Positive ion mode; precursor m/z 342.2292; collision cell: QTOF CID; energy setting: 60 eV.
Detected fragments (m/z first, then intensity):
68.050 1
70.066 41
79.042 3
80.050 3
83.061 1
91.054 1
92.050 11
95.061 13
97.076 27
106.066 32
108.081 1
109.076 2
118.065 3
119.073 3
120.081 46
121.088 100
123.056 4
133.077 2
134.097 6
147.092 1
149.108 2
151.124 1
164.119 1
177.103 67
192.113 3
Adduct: [M+H]+
Precursor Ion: C19H28N5O+
Diagnostic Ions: 70.066 = pyrrolinium (proline/pyrrolidine immonium)
Formula: C19H27N5O
Smiles: Cn1nccc1CC1CCCN1C(=O)NCC(C)(C)c1cccnc1
Name: (2S)-2-[(1-methyl-1H-pyrazol-5-yl)methyl]-N-[2-methyl-2-(pyridin-3-yl)propyl]pyrrolidine-1-carboxamide
